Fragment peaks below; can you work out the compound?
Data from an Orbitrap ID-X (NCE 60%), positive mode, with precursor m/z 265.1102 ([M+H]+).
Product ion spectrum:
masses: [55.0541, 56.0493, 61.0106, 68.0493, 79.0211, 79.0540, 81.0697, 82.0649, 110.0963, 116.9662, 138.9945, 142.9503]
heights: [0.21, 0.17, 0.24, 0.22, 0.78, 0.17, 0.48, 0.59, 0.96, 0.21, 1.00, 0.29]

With [M+H]+ as the ion type, we get M = 265.1102 - 1.0073 = 264.1029.
Accurate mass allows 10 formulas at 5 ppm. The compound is C14H17ClN2O (-0.1 ppm, 7 rings plus double bonds).
Diagnostic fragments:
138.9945 C7H4ClO+, loss of C7H14N2
110.0963 C7H12N+, loss of C7H6ClNO
82.0649 C5H8N+, loss of C9H10ClNO
81.0697 C6H9+, loss of C8H9ClN2O
68.0493 C4H6N+, loss of C10H12ClNO
56.0493 C3H6N+, loss of C11H12ClNO
55.0541 C4H7+, loss of C10H11ClN2O
Chemotaxonomic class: Benzene and substituted derivatives / Benzoic acids and derivatives
Taken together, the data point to O=C(NC1CN2CCC1CC2)c1ccc(Cl)cc1 (C14H17ClN2O).
